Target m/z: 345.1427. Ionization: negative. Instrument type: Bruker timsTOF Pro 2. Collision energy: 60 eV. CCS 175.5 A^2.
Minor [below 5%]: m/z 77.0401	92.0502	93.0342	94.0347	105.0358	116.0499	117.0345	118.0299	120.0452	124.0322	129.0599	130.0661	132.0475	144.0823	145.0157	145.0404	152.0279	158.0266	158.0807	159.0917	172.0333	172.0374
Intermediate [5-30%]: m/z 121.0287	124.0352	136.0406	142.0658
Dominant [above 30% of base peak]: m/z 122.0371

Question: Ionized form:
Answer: [M-H]-
Question: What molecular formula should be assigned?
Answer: C19H20F2N2O2
Question: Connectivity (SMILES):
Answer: COc1cc(CNCCc2c[nH]c3ccccc23)ccc1OC(F)F
Question: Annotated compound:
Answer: {[4-(difluoromethoxy)-3-methoxyphenyl]methyl}[2-(1H-indol-3-yl)ethyl]amine
